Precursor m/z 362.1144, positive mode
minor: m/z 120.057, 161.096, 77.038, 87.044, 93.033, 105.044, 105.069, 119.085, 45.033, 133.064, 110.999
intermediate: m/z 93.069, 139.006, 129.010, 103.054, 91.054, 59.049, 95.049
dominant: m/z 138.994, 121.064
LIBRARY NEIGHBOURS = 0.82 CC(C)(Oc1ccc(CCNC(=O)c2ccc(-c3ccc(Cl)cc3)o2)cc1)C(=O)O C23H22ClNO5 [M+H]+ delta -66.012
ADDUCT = [M+H]+
CANDIDATE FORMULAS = C14H29Cl2NOS2 (+1.0 ppm), C20H21ClFNS (+1.1 ppm), C21H11N7 (-1.3 ppm), C19H20ClNO4 (-2.7 ppm), C17H19ClF3NO2 (+4.1 ppm); 51 CHNOPSFCl formulas within 5 ppm
FORMULA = C19H20ClNO4
SMILES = CC(C)(Oc1ccc(CCNC(=O)c2ccc(Cl)cc2)cc1)C(=O)O
NAME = bezafibrate
INSTRUMENT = Orbitrap ID-X
COLLISION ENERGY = 60% (normalized)
